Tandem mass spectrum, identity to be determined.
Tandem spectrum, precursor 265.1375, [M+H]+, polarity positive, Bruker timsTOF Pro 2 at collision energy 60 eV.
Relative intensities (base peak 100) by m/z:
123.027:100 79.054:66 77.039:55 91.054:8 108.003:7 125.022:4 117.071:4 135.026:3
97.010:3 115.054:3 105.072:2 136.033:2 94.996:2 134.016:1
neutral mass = 264.1296
precursor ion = C14H21N2OS+
fragments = 123.027 C7H7S+; 79.054 C6H7+; 77.039 C6H5+
diagnostic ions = 77.039 = phenyl
formula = C14H20N2OS
rdbe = 6
groups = urea; thioether; benzene ring
name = 3-(cyclopropylmethyl)-1-{2-[(4-methylphenyl)sulfanyl]ethyl}urea
smiles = Cc1ccc(SCCNC(=O)NCC2CC2)cc1
